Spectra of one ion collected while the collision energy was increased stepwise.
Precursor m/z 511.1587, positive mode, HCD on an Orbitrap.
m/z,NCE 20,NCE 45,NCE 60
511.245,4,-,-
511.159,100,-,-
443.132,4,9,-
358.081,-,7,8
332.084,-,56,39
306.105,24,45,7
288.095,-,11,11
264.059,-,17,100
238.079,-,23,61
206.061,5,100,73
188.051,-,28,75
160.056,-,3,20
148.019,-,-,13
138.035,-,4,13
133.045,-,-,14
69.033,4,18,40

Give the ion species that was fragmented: [M+H]+
What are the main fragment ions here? 332.084 C16H12F2N3O3+, 306.105 C15H14F2N3O2+, 288.095 C15H12F2N3O+, 206.061 C11H9FNO2+, 188.051 C11H7FNO+, 160.056 C10H7FN+, 148.019 C8H3FNO+, 138.035 C7H5FNO+
Identify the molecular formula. C26H21F3N4O4
Top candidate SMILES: O=C(Nc1cc(Oc2cc(F)c(NC(=O)C3(C(=O)Nc4ccc(F)cc4)CC3)cc2F)ccn1)C1CC1
Library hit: Altiratinib
